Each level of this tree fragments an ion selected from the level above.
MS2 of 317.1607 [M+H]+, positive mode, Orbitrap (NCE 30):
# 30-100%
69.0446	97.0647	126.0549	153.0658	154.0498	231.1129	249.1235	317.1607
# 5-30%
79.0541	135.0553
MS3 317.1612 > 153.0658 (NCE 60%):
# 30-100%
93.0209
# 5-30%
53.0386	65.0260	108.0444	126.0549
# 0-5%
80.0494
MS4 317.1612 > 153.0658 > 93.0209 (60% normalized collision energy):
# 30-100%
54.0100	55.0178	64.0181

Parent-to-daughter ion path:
C16H21N4O3+ -(C9H12N2O)-> C7H9N2O2+ -(C2H6NO)-> C5H3NO+
Formula: C16H20N4O3
Smiles: COc1cccc(C(=O)NC2CC(Cn3ccnc3)CC2O)n1
Name: rac-N-[(1R,2R)-2-hydroxy-4-[(1H-imidazol-1-yl)methyl]cyclopentyl]-6-methoxypyridine-2-carboxamide
